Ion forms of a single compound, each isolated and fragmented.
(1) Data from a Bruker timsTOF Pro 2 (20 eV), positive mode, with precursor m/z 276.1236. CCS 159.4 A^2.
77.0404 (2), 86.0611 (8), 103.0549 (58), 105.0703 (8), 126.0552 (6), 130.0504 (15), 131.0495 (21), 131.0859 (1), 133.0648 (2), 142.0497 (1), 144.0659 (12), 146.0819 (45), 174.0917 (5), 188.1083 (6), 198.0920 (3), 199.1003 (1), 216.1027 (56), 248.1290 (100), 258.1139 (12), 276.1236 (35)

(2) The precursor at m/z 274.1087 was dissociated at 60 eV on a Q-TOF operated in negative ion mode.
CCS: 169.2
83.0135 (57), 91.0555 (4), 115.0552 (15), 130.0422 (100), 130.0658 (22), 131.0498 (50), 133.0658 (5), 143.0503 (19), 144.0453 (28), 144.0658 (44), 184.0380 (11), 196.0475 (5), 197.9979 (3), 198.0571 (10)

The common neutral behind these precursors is 275.1163 from 276.1236 as [M+H]+, 275.1160 from 274.1087 as [M-H]-.
Question: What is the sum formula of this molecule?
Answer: C15H17NO4
Question: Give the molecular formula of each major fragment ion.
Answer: from the [M+H]+ precursor, 248.1290 C14H18NO3+, 216.1027 C13H14NO2+, 146.0819 C6H12NO3+, 131.0495 C9H7O+, 103.0549 C8H7+
Question: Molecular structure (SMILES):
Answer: O=C(O)CC1COCCN1C(=O)C1Cc2ccccc21
